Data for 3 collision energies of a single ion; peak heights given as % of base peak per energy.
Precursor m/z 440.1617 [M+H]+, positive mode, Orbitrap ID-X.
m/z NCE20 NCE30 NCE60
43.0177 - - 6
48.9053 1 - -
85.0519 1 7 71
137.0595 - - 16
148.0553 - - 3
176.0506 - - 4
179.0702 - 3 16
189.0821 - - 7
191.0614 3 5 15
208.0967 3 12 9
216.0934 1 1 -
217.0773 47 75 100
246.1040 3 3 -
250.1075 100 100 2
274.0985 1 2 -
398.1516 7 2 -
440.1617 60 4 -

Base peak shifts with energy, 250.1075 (C13H16NO4+) first, then 217.0773 (C12H10FN2O+) at the top of the ramp.
1. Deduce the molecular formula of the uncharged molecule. C23H22FN3O5
2. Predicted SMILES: COc1cc(C(C)=O)ccc1OCC(=O)NCCn1nc(-c2ccc(F)cc2)ccc1=O
